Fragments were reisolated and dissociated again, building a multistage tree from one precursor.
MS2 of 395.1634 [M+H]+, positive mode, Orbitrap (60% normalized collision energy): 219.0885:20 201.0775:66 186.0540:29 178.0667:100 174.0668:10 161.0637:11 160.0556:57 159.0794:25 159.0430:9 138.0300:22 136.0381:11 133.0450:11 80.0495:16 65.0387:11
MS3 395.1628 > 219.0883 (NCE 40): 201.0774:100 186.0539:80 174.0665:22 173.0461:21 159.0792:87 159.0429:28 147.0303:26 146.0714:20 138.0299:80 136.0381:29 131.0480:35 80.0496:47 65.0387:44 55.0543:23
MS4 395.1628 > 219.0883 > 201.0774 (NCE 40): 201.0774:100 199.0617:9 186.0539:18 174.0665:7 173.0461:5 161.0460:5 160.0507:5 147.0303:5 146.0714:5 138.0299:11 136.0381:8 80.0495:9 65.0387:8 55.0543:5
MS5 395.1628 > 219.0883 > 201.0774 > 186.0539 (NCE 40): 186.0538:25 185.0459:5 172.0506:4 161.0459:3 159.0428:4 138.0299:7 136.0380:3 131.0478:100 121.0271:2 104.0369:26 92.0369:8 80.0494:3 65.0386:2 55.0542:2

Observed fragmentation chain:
C20H20FN6O2+ -(C10H9FN2)-> C10H11N4O2+ -(H2O)-> C10H9N4O+ -(CH3)-> C9H6N4O+
What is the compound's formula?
C20H19FN6O2
What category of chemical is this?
Quinolines and derivatives / Haloquinolines
Give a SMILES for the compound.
O=C(NO)c1cnc(N2CC3C(C2)C3NCc2ccc3cc(F)ccc3n2)nc1
Assigned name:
Nanatinostat
